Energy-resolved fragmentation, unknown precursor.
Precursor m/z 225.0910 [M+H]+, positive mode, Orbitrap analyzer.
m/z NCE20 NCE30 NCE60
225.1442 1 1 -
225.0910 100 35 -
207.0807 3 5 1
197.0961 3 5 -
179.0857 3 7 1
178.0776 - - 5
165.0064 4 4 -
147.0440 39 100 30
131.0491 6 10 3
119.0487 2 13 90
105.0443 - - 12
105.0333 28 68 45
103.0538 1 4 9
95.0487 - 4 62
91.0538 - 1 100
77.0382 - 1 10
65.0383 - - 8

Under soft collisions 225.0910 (C15H13O2+) leads; under hard collisions 91.0538 (C7H7+) leads.
Q: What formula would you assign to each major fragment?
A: 147.0440 C9H7O2+; 131.0491 C9H7O+; 119.0487 C8H7O+; 105.0333 C7H5O+; 95.0487 C6H7O+; 91.0538 C7H7+; 77.0382 C6H5+
Q: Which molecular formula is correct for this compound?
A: C15H12O2
Q: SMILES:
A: O=C(C=Cc1ccc(O)cc1)c1ccccc1
Q: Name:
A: 4-Hydroxychalcone
